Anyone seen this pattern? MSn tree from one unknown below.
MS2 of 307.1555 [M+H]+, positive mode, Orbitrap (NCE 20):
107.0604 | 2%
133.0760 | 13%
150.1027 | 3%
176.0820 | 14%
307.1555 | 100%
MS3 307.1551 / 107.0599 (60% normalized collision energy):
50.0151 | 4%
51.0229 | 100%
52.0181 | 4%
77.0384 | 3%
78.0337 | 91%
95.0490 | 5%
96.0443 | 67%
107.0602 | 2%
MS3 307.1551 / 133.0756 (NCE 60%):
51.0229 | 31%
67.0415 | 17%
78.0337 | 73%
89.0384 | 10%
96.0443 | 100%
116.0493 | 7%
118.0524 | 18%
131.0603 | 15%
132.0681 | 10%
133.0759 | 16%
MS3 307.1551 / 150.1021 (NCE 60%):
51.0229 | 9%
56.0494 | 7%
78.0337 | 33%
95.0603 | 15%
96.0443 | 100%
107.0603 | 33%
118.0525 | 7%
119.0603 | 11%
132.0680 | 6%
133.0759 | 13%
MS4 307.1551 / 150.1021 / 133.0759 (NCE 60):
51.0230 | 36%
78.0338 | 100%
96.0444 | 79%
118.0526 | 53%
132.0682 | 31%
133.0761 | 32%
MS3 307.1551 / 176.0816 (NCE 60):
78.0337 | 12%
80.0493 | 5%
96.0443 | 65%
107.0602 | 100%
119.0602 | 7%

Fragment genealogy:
C18H19N4O+, minus C12H12N2O gives C6H7N2+
C18H19N4O+, minus C10H10N2O gives C8H9N2+
C18H19N4O+, minus C10H7NO gives C8H12N3+, minus H3N gives C8H9N2+
C18H19N4O+, minus C9H9N gives C9H10N3O+
Q: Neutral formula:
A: C18H18N4O
Q: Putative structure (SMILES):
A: O=C(Cc1c[nH]c2ccccc12)NC1CN(c2ccccn2)C1
